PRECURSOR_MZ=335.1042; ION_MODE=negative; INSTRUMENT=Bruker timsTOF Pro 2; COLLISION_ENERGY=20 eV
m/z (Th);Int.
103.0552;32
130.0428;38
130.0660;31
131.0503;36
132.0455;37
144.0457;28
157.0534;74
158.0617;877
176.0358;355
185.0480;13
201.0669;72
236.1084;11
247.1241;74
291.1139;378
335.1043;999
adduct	[M-H]-
neutral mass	336.1110
neutral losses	CO2 (carbon dioxide) to 291.1139
formula	C19H16N2O4
smiles	c1(-c2ccccc2)cc(CC(=O)Nc2cccc(C(=O)O)c2C)no1
